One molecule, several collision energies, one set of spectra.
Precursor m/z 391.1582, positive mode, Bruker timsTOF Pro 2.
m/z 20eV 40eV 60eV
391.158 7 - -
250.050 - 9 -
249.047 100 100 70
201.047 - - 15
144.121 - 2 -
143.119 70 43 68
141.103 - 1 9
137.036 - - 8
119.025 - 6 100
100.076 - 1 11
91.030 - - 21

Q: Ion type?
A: [M+H]+
Q: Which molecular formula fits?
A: C19H20F2N4O3
Q: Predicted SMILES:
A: O(c1ccc(NC(=O)N2CCN3CCOCC3C2)cn1)c1cccc(F)c1F
